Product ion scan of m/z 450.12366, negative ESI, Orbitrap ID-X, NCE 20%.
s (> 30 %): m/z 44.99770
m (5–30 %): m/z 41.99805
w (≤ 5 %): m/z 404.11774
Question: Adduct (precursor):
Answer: [M+HCOO]-
Question: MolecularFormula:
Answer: C20H21ClFN3O3
Question: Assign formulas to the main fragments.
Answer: 404.11774 C20H20ClFN3O3-; 41.99805 CNO-
